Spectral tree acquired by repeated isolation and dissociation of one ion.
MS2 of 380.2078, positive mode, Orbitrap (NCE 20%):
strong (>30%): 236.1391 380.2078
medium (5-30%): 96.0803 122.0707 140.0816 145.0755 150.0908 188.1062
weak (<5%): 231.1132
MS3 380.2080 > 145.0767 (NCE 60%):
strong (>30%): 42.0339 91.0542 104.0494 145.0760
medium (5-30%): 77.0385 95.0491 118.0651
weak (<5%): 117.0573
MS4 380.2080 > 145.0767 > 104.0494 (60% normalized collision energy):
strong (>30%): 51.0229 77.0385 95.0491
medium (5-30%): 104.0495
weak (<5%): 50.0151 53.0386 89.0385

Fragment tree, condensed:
C21H26N5O2+ -(C12H17N3O2)-> C9H9N2+ -(C2H3N)-> C7H6N+
Q: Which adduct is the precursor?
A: [M+H]+
Q: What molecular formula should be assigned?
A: C21H25N5O2
Q: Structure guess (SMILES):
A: Cc1cc(CC(=O)NC2CC(Cn3ccnc3-c3ccccc3)CC2O)n[nH]1
